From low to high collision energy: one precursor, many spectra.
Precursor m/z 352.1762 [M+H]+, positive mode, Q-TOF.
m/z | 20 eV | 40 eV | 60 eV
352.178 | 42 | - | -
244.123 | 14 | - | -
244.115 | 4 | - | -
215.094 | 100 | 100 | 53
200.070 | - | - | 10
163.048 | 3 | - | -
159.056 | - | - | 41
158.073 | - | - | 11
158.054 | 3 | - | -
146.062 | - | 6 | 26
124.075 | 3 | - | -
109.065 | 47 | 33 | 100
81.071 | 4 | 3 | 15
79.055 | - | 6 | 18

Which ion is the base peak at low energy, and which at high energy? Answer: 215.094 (C11H11N4O+) and 109.065 (C7H9O+), respectively.
- What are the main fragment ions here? 215.094 C11H11N4O+, 109.065 C7H9O+, 81.071 C6H9+, 79.055 C6H7+
- What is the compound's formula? C19H21N5O2
- Enter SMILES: n1(C)c(=O)c2cc(C)ccc2n2c(CNC(C)c3ccc(C)o3)nnc12
